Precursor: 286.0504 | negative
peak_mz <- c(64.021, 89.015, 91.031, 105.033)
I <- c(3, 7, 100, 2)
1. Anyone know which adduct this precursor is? [M-H]-
2. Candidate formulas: C13H10ClN5O (+1.0 ppm), C8H16ClFN3O3P (-8.7 ppm), C10H13F4NO2S (-9.2 ppm); 45 CHNOPSFCl formulas within 10 ppm
3. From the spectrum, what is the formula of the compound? C13H10ClN5O
4. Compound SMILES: Cc1cc(Cl)ccc1NC(=O)c1ccc2nnnn2c1
5. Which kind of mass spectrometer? Bruker timsTOF Pro 2
6. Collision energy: 40 eV
7. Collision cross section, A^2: 162.1
